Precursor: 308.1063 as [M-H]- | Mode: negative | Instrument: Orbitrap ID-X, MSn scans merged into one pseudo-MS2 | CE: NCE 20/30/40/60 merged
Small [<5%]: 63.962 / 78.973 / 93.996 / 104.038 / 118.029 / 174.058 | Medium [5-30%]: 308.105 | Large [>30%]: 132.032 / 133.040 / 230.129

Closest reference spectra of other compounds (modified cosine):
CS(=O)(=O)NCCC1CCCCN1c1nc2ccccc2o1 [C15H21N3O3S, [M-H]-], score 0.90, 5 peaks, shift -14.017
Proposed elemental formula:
C14H19N3O3S
What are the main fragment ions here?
230.129 C13H16N3O-, 174.058 C7H12NO2S-, 133.040 C7H5N2O-, 132.032 C7H4N2O-, 104.038 C6H4N2-, 93.996 CH4NO2S-, 78.973 HNO2S-
What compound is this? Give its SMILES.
C1CN(S(C)(=O)=O)CCC1CNc1nc2ccccc2o1
